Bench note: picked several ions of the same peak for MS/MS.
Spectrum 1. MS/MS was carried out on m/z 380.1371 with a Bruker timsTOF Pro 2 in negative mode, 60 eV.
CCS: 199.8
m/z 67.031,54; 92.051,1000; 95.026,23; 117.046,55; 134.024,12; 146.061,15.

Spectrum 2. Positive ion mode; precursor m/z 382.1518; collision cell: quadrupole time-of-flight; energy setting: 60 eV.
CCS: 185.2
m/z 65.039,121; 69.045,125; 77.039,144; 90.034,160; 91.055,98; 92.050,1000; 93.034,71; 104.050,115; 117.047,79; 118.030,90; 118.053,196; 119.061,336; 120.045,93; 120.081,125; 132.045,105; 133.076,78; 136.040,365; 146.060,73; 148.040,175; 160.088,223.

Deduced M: 381.1444 from 380.1371 as [M-H]-; 381.1445 from 382.1518 as [M+H]+.
1. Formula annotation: C19H19N5O4
2. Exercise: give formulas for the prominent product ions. from the [M-H]- precursor, 117.046 C7H5N2-, 92.051 C6H6N-, 67.031 C3H3N2-
3. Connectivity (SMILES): CC1NC(C(=O)Nc2cccc(OCC(N)=O)c2)=NN(c2ccccc2)C1=O
4. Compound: N-[3-(carbamoylmethoxy)phenyl]-5-methyl-6-oxo-1-phenyl-1,4,5,6-tetrahydro-1,2,4-triazine-3-carboxamide
